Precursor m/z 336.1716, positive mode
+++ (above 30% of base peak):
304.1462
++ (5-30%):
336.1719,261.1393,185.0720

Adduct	[M+H]+
Formula	C20H21N3O2
Precursor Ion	C20H22N3O2+
Groups	amide; methoxy; benzene ring; pyrazole
Name	N-{[3-(methoxymethyl)phenyl]methyl}-4-(5-methyl-1H-pyrazol-1-yl)benzamide
Smiles	COCc1cccc(CNC(=O)c2ccc(-n3nccc3C)cc2)c1
Instrument	Bruker timsTOF Pro 2
Collision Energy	20 eV
Ccs	174.2
